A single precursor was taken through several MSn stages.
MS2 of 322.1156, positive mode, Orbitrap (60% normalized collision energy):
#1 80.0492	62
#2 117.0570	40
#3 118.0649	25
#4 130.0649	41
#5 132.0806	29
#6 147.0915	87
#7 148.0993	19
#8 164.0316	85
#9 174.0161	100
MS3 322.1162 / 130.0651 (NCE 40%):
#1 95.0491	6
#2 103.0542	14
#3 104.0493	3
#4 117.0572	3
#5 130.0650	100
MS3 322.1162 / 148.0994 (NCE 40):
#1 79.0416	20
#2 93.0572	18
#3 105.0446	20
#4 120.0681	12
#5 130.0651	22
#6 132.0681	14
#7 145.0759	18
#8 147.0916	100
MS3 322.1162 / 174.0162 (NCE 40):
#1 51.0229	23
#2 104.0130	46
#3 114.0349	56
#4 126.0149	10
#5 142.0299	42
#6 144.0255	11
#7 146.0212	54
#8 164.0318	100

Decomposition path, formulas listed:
C16H15F3N3O+, minus C7H7F3N2O gives C9H8N+
C16H15F3N3O+, minus C7H3F3NO gives C9H12N2+
C16H15F3N3O+, minus C9H12N2 gives C7H3F3NO+
{"adduct": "[M+H]+", "formula": "C16H14F3N3O", "smiles": "O=C(c1ccc(C(F)(F)F)nc1)N1CCCC1c1cccnc1"}
